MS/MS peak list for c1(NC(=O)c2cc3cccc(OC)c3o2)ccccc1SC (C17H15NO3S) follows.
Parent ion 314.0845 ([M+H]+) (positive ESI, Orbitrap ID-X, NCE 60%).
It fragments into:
ms2 <- data.frame(x = c(89.038, 91.054, 97.010, 117.033, 119.049, 132.021, 135.044, 147.044, 160.016, 175.039),
  intensity = c(29, 14, 6, 38, 70, 3, 11, 4, 3, 100),
  ion = c("C7H5+", "C7H7+", NA, "C8H5O+", "C8H7O+", "C8H4O2+", "C8H7O2+", "C9H7O2+", "C9H4O3+", "C10H7O3+"))
